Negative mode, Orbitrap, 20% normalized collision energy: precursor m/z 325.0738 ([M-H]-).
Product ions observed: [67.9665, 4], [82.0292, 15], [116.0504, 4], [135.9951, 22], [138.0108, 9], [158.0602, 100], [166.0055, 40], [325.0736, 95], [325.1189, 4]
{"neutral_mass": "326.0822", "candidate_formulas": "C19H10N4O2 (+2.1 ppm), C13H20F2O3S2 (-3.4 ppm), C18H15ClN2O2 (-3.5 ppm); 43 CHNOPSFCl formulas within 5 ppm", "formula": "C18H15ClN2O2", "fragments": "166.0055 C8H5ClNO-, 158.0602 C10H8NO-, 138.0108 C7H5ClN-, 116.0504 C8H6N-, 82.0292 C4H4NO-", "groups": "amide, benzene ring, aryl chloride", "smiles": "Cc1onc(-c2ccccc2)c1C(=O)NCc1ccc(Cl)cc1"}
